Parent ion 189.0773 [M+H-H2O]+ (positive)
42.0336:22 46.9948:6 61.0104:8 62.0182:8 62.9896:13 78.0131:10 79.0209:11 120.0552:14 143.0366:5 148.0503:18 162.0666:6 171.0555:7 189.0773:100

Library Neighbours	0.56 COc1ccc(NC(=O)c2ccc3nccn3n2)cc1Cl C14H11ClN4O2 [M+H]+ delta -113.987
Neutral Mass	206.0804
Formula	C9H10N4O2
Rdbe	7
Smiles	n1cc(-c2nn(C)cc2C(=O)O)cn1C
Instrument	Orbitrap ID-X
Collision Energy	NCE 20/45/60 merged
